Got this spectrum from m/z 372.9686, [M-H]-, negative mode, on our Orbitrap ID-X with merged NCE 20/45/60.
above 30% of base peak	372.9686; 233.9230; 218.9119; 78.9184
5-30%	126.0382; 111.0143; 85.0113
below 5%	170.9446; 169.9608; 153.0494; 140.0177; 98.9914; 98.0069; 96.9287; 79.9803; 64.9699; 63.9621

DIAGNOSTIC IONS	78.9184 = bromide
FORMULA	C13H15BrN2O2S2
RDBE	7
GROUPS	sulfonamide, benzene ring, thiazole, aryl bromide
SMILES	Cc1nc(C)c(CCNS(=O)(=O)c2ccc(Br)cc2)s1
